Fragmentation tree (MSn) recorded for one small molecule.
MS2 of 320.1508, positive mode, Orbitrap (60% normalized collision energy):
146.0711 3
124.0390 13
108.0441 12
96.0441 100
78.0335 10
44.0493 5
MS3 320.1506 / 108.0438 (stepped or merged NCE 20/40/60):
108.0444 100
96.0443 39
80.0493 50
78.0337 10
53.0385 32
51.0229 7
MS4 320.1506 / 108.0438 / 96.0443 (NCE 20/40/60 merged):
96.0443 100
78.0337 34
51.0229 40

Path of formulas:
C18H18N5O+, minus C12H12N4 gives C6H6NO+, minus C gives C5H6NO+
Adduct: [M+H]+. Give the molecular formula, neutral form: C18H17N5O. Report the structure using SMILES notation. N#Cc1ccc(N2CC3CN(C(=O)c4ccccn4)CC3C2)nc1.
